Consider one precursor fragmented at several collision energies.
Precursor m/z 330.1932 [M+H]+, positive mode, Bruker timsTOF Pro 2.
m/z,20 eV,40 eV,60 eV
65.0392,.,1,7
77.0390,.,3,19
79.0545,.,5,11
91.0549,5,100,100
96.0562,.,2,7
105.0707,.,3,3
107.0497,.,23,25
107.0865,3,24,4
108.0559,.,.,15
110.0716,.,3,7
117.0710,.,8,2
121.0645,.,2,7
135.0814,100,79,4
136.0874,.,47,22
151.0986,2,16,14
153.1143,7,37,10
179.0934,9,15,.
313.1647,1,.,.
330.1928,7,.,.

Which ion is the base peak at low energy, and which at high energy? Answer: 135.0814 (C9H11O+) and 91.0549 (C7H7+), respectively.
Q: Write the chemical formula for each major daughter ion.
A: 179.0934 C8H11N4O+; 153.1143 C7H13N4+; 151.0986 C7H11N4+; 136.0874 C7H10N3+; 135.0814 C9H11O+; 108.0559 C5H6N3+; 107.0865 C8H11+; 107.0497 C7H7O+
Q: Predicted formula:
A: C17H23N5O2
Q: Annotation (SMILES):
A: CCOc1ccccc1CNC(=O)N1CCC(c2nnc[nH]2)CC1
